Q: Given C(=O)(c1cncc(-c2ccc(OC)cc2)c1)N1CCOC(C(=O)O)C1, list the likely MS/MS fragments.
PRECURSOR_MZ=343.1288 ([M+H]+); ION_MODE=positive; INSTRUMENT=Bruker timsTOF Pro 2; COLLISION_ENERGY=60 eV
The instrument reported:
**Strong (over 30%)** 141.0579 / 143.0735 / 169.0527 / 171.0686 / 184.0764 / 185.0839
**Medium (5 to 30%)** 114.0467 / 115.0548 / 116.0622 / 127.0545 / 128.0610 / 144.0573 / 154.0657 / 155.0731 / 157.0656 / 158.0623 / 159.0807 / 211.0871 / 214.0867 / 241.0981
CCS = 185.3
